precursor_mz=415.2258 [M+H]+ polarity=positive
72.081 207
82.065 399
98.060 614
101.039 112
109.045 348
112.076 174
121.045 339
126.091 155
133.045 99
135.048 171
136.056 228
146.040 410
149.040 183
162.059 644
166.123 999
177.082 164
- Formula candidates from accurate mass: C21H27FN6O2 (+1.4 ppm), C19H26F4N6 (+7.3 ppm), C19H34F3O4P (+9.3 ppm); 89 CHNOPSFCl formulas within 10 ppm
- Top-ranked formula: C21H27FN6O2
- Annotation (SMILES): Cc1nnnn1C(Cc1ccc(F)cc1)C(=O)N1CCC(C(=O)N2CCCC2)CC1
- MS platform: Bruker timsTOF Pro 2
- Which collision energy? 60 eV
- CCS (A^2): 197.2
